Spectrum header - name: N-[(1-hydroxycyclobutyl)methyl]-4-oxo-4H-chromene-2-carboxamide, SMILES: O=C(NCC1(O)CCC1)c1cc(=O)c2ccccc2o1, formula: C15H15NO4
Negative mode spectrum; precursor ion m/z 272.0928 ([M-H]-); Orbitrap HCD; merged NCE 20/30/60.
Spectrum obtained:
41.9982,0.370 (CNO-) | 98.0607,0.080 (C5H8NO-) | 101.0397,0.150 (C8H5-) | 126.0556,0.828 (C6H8NO2-) | 135.0448,0.028 | 145.0292,1.000 (C9H5O2-) | 163.0395,0.039 | 189.0189,0.024 | 272.0930,0.200 (C15H14NO4-)
